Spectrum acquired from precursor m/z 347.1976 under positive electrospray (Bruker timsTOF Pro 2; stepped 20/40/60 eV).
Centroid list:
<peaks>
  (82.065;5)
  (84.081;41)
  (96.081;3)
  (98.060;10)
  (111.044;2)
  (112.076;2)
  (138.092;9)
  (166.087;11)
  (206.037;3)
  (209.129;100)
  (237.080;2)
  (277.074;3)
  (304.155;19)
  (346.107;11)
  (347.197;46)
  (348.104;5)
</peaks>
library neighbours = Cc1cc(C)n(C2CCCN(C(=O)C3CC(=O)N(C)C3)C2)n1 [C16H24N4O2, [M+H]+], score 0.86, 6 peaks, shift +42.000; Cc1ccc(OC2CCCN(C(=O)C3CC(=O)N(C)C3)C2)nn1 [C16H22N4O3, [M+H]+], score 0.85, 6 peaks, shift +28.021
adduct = [M+H]+
candidate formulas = C10H28FN6O4P (+2.8 ppm), C19H26N2O4 (+3.1 ppm), C9H24F2N8O4 (+4.2 ppm), C14H24F2N6O2 (-7.4 ppm); 38 CHNOPSFCl formulas within 10 ppm
formula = C19H26N2O4
fragments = 304.155 C17H22NO4+; 209.129 C11H17N2O2+; 166.087 C9H12NO2+; 138.092 C8H12NO+; 98.060 C5H8NO+; 96.081 C6H10N+; 84.081 C5H10N+; 82.065 C5H8N+
diagnostic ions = 84.081 = tetrahydropyridinium (piperidine type)
groups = amide, lactam, benzene ring, piperidine
smiles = CCOc1ccccc1OC1CCN(C(=O)C2CC(=O)N(C)C2)CC1
